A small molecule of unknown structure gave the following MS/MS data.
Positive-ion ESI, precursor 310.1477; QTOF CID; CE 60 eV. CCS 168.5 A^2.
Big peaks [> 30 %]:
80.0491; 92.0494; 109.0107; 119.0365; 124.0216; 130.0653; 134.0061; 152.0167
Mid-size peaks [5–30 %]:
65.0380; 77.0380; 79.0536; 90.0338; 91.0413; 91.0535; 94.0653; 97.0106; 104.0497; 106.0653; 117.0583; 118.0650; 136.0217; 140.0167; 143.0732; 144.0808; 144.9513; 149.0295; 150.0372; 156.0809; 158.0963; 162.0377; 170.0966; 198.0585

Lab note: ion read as [M+H]+, so M = 310.1477 - 1.0073 = 309.1404 Da.
Even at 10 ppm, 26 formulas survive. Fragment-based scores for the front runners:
C16H23NO3S +1.8 ppm, 99%
C11H18F3N5O2 -2.7 ppm, 80%
C14H20FN5S -6.2 ppm, 83%
Fragment-based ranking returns C16H23NO3S; error = +1.8 ppm, RDBE = 6.
Working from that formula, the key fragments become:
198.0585 C9H12NO2S+, loss of C7H12O
152.0167 C7H6NOS+, loss of C9H18O2
140.0167 C6H6NOS+, loss of C10H18O2
134.0061 C7H4NS+, loss of C9H20O3
130.0653 C9H8N+, loss of C7H16O3S
124.0216 C6H6NS+, loss of C10H18O3
109.0107 C6H5S+, loss of C10H19NO3
92.0494 C6H6N+, loss of C10H18O3S
80.0491 C5H6N+, loss of C11H18O3S
The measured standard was 6-[2-(ethanesulfonyl)phenyl]-octahydro-2H-pyrano[3,2-c]pyridine (C16H23NO3S), SMILES C1CN(c2ccccc2S(=O)(=O)CC)CC2CCCOC12.
